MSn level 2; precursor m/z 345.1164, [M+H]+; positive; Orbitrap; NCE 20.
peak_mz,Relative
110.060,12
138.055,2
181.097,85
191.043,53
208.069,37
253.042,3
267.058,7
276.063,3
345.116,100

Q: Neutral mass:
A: 344.1096
Q: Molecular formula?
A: C14H15F3N4O3
Q: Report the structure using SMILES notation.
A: Cc1noc(C)c1CC(=O)NCCn1nc(C(F)(F)F)ccc1=O
